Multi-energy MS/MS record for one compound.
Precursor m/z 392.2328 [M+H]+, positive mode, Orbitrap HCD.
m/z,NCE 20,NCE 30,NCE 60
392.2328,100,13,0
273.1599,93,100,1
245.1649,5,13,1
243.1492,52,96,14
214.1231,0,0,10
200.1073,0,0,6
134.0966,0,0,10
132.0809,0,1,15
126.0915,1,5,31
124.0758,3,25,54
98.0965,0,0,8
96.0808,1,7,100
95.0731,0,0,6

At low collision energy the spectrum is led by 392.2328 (C24H30N3O2+); at high energy, 96.0808 (C6H10N+) takes over.
{"formula": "C24H29N3O2", "smiles": "Cc1cc(C)cc(NC(=O)CN2CCC(C(=O)N3CCc4ccccc43)CC2)c1"}
